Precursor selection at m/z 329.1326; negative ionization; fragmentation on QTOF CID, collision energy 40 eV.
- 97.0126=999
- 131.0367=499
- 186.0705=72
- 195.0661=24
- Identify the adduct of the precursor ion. [M-H]-
- Possible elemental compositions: C18H22N2O2S (-1.0 ppm), C15H23FN2O3S (-4.4 ppm), C15H20F6O (-5.9 ppm), C16H27O3PS (-6.0 ppm); 59 CHNOPSFCl formulas within 10 ppm
- Neutral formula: C18H22N2O2S
- Can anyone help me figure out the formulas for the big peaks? 131.0367 C8H5NO-; 97.0126 C5H5S-
- Present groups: amide; alcohol; tertiary amine; benzene ring; piperidine; thiophene
- Propose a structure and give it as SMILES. Cc1cscc1C(=O)Nc1ccccc1CN1CCC(O)CC1
